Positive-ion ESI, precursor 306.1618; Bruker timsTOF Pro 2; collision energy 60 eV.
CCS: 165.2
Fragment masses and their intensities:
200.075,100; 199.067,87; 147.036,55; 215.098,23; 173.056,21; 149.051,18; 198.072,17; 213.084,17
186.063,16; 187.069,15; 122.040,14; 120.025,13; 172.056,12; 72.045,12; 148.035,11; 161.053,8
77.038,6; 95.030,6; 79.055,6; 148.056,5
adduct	[M+H]+
formula	C16H20FN3O2
smiles	CN(C)C(=O)CC1(O)CCCN(c2ccc(F)cc2C#N)C1
